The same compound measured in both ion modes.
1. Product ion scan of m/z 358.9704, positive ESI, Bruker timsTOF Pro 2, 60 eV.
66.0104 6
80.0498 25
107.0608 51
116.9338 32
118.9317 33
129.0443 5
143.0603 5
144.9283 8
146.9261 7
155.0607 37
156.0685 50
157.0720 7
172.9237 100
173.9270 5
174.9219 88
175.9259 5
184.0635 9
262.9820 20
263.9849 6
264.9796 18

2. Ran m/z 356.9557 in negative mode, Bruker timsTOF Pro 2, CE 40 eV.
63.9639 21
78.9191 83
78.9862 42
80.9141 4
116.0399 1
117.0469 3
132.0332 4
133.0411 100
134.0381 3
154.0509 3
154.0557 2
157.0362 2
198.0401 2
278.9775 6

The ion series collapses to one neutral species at 357.9631 from 358.9704 as [M+H]+, 357.9630 from 356.9557 as [M-H]-.
Q: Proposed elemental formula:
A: C12H11BrN2O4S
Q: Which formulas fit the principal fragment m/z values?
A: from the [M+H]+ precursor, 172.9237 C5H2BrO2+; 156.0685 C10H8N2+; 155.0607 C10H7N2+; 116.9338 C3H2Br+; 107.0608 C6H7N2+
Q: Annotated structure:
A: CS(=O)(=O)Nc1ccccc1NC(=O)c1ccc(Br)o1
